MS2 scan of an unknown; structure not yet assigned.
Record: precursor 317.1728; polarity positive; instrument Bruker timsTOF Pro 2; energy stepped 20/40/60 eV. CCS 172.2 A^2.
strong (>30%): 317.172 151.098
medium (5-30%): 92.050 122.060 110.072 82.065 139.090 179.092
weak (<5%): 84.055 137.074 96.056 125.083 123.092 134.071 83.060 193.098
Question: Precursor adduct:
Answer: [M+H]+
Question: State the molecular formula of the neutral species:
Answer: C15H20N6O2
Question: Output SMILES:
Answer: COc1ccc(CNC(=O)C2Cn3c(C)nnc3CN2C)nc1
